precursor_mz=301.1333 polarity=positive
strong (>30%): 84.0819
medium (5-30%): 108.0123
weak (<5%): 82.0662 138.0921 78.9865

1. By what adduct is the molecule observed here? [M+H]+
2. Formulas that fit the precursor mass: C12H20N4O3S (+1.4 ppm), C12H18ClFN6 (-1.8 ppm), C11H24O7S (+5.8 ppm), C12H20F4N2S (-7.7 ppm), C14H18F2N2O3 (-8.4 ppm); 37 CHNOPSFCl formulas within 10 ppm
3. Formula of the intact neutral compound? C12H20N4O3S
4. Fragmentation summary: 108.0123 C2H6NO2S+, 84.0819 C5H10N+
5. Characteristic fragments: 84.0819 = tetrahydropyridinium (piperidine type)
6. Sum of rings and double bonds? 5
7. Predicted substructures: amide, sulfonamide, piperidine, pyrazole
8. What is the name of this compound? N-{3-oxo-3-[3-(1H-pyrazol-1-yl)piperidin-1-yl]propyl}methanesulfonamide
9. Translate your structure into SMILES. c1ccn(C2CCCN(C(=O)CCNS(C)(=O)=O)C2)n1
10. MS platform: Bruker timsTOF Pro 2
11. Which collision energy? 60 eV
12. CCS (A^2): 157.9
